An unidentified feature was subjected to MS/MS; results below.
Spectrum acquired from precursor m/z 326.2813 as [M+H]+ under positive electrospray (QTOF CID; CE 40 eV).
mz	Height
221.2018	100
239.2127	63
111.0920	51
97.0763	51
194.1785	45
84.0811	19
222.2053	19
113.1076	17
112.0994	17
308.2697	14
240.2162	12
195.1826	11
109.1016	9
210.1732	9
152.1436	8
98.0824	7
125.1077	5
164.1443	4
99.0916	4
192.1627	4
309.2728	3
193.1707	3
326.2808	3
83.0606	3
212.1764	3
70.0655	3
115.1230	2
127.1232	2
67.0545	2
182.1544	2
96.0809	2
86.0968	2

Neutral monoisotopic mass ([M+H]+): 326.2813 - 1.0073 = 325.2740 Da
10 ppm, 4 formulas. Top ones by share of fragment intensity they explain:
C18H35N3O2 +3.4 ppm, 90%
C13H33F2N7 -7.8 ppm, 31%
C11H32FN9O +8.1 ppm, 40%
C23H35N -9.0 ppm, 10%
Record: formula C18H35N3O2; mass accuracy +3.4 ppm; RDBE 3; chosen by fragment support.
Interpretation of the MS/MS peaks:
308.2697 C18H34N3O+, loss of water (H2O)
239.2127 C14H27N2O+, loss of C4H9NO
221.2018 C14H25N2+, loss of C4H11NO2
194.1785 C12H22N2+, loss of C6H14NO2
113.1076 C6H13N2+, loss of C12H23NO2
112.0994 C6H12N2+, loss of C12H24NO2
111.0920 C6H11N2+, loss of C12H25NO2
97.0763 C5H9N2+, loss of C13H27NO2
84.0811 C5H10N+, loss of C13H26N2O2
Rough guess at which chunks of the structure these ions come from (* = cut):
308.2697 *C1(CN2CCN(C(C)C(=O)NC(C)C)CC2)CCC(C)CC1
239.2127 *C(C)N1CCN(CC2(O)CCC(C)CC2)CC1
221.2018 *C(C)N1CCN(CC2(*)CCC(C)CC2)CC1
194.1785 *N1CCN(CC2(*)CCC(C)CC2)CC1
We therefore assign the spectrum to CC1CCC(O)(CN2CCN(C(C)C(=O)NC(C)C)CC2)CC1, a compound of formula C18H35N3O2.
